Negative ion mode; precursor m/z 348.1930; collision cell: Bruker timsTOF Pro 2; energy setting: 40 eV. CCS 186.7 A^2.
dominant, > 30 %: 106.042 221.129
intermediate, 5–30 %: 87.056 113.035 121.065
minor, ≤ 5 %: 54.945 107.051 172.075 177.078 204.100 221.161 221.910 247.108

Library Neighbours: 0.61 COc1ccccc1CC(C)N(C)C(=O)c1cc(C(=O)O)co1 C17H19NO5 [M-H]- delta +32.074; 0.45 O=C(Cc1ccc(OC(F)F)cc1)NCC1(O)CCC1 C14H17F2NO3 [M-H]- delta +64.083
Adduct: [M-H]-
Candidate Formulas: C18H27N3O4 (+0.3 ppm), C11H27N9O2S (-1.6 ppm), C15H28FN3O5 (-2.9 ppm), C19H28FN3S (+4.2 ppm), C14H23N9O2 (+8.0 ppm); 28 CHNOPSFCl formulas within 10 ppm
Formula: C18H27N3O4
Precursor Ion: C18H26N3O4-
Fragments: 221.129 C12H17N2O2-, 121.065 C8H9O-, 87.056 C3H7N2O-
Smiles: COc1ccc(CCNC(=O)C(C)NC(=O)NCC2CCCO2)cc1
